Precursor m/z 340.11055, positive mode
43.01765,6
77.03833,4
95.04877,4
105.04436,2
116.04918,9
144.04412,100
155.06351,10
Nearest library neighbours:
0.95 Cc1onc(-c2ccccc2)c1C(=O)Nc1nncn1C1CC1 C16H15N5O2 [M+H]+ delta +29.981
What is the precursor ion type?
[M+H]+
Formula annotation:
C18H17N3O2S
Peak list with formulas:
155.06351 C7H11N2S+; 144.04412 C9H6NO+; 116.04918 C8H6N+; 77.03833 C6H5+
Proposed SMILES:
Cc1onc(-c2ccccc2)c1C(=O)Nc1nc2c(s1)CCCC2
MS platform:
Orbitrap ID-X
Energy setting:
60% (normalized)
